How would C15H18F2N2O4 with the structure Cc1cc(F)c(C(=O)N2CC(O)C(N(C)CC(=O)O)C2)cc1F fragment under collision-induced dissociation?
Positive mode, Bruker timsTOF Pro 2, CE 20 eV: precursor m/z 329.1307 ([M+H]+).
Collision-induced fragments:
mz,intensity,formula
329.131,100,C15H19F2N2O4+
283.126,96,C14H17F2N2O2+
155.031,84,C8H5F2O+
222.073,16,C12H10F2NO+
285.105,7,C13H15F2N2O3+
301.136,6,C14H19F2N2O3+
240.084,6,C12H12F2NO2+
102.056,6,C4H8NO2+
